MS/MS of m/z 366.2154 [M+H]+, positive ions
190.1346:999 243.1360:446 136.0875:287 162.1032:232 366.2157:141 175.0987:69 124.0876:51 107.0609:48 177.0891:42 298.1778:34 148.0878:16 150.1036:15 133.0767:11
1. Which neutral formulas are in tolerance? C15H32N3O5P (+0.5 ppm), C18H23N9 (+1.3 ppm), C13H29FN7O2P (-6.3 ppm); 33 CHNOPSFCl formulas within 10 ppm
2. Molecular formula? C18H23N9
3. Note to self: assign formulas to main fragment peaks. 243.1360 C12H15N6+, 190.1346 C11H16N3+, 136.0875 C7H10N3+
4. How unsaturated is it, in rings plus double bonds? 12
5. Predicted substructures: piperidine; pyrazole; pyrimidine
6. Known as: N4-[1-(2,6-dimethylpyrimidin-4-yl)piperidin-3-yl]-6-(1H-pyrazol-1-yl)pyrimidine-2,4-diamine
7. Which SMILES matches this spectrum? Cc1cc(N2CCCC(Nc3cc(-n4cccn4)nc(N)n3)C2)nc(C)n1
8. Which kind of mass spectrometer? Bruker timsTOF Pro 2
9. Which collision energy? 40 eV
10. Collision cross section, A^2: 180.8
